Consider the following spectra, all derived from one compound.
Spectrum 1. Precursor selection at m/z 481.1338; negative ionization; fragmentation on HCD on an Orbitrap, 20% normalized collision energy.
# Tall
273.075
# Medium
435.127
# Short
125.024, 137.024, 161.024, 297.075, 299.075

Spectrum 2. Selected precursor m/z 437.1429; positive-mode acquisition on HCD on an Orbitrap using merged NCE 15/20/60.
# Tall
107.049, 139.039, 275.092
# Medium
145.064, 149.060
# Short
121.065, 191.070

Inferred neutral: 436.1356 from 481.1338 as [M+HCOO]-, 436.1356 from 437.1429 as [M+H]+
FORMULA	C21H24O10
FRAGMENTS	from the [M+HCOO]- precursor, 435.127 C21H23O10-, 273.075 C15H13O5-
CLASS	Flavonoid glycosides
SMILES	C1c2c(O)cc(OC3OC(CO)C(O)C(O)C3O)cc2OC(c2ccc(O)cc2)C1O
REPORTED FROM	Wisteria floribunda
